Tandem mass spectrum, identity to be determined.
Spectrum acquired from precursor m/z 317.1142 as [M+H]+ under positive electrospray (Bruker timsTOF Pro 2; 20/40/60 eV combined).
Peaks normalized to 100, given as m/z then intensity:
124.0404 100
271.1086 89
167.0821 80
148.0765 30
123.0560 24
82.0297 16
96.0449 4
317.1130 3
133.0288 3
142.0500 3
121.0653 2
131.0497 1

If [M+H]+ is correct, the neutral compound is 317.1142 - 1.0073 = 316.1069 Da.
Filtering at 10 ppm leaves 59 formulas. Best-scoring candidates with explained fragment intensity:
C13H17FN2O6 -0.4 ppm, 100%
C9H16N8O3S +1.0 ppm, 100%
C16H16N2O5 +3.2 ppm, 100%
C14H13FN6O2 -4.7 ppm, 100%
C11H17ClN6O3 +5.9 ppm, 100%
Tied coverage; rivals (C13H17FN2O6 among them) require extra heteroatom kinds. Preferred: C16H16N2O5, +3.2 ppm, RDBE 10.
Proposed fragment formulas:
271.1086 C15H15N2O3+, loss of formic acid (or H2O + CO) (CH2O2)
167.0821 C8H11N2O2+, loss of C8H6O3
148.0765 C9H10NO+, loss of C7H7NO4
124.0404 C6H6NO2+, loss of C10H11NO3
123.0560 C6H7N2O+, loss of C10H10O4
Explained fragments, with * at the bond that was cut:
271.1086 *C1c2ccccc2OCCN1C(=O)c1nc(C)oc1C
167.0821 *CCN(*)C(=O)c1nc(C)oc1C
148.0765 *C1c2ccccc2OCCN1*
124.0404 *C(=O)c1nc(C)oc1C
Record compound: 4-(2,5-dimethyl-1,3-oxazole-4-carbonyl)-2,3,4,5-tetrahydro-1,4-benzoxazepine-5-carboxylic acid [C16H16N2O5] Cc1nc(C(=O)N2CCOc3ccccc3C2C(=O)O)c(C)o1
